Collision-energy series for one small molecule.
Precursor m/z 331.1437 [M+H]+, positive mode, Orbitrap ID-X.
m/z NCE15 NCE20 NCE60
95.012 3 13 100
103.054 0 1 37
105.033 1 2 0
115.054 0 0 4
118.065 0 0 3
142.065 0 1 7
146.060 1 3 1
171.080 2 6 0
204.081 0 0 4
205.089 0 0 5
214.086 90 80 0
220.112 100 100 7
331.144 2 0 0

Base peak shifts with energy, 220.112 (C16H14N+) first, then 95.012 (C5H3O2+) at the top of the ramp.
Can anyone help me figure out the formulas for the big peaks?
220.112 C16H14N+; 214.086 C13H12NO2+; 103.054 C8H7+; 95.012 C5H3O2+
Neutral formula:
C21H18N2O2
What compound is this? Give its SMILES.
C(NC(=O)c1ccco1)C(c1ccccc1)c1c[nH]c2ccccc12
